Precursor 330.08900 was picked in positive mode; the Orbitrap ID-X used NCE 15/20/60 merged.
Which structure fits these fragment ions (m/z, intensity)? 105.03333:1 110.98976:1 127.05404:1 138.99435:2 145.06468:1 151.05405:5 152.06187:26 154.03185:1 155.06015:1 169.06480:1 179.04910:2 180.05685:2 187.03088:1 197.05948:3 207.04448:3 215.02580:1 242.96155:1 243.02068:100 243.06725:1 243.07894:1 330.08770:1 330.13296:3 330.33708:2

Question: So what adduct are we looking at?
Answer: [M+H]+
Question: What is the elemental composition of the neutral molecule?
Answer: C18H16ClNO3
Question: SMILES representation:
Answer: O=C(c1ccc(Cl)cc1)c1ccccc1C(=O)N1CCOCC1
